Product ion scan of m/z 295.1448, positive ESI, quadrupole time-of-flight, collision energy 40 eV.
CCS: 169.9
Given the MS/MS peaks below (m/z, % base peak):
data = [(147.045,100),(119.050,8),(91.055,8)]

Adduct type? [M+H]+. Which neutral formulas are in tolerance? C18H18N2O2 (+2.4 ppm), C10H19F5N2O2 (+2.9 ppm), C15H22N2O2S (-9.1 ppm); 25 CHNOPSFCl formulas within 10 ppm. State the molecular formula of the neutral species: C18H18N2O2. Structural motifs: amide; benzene ring; pyridine. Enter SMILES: O=C(c1ccc2c(c1)CCO2)N(Cc1ccccn1)C1CC1.
